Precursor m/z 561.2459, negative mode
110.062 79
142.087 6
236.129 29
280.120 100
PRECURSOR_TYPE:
[2M-H]-
Neutral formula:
C14H19NO5
Report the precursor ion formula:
C28H37N2O10-
Structural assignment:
c1(C(=O)O)cc(CNC(=O)CCC2CCCO2)oc1C
MS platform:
Bruker timsTOF Pro 2
Which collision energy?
40 eV
Collision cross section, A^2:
234.2
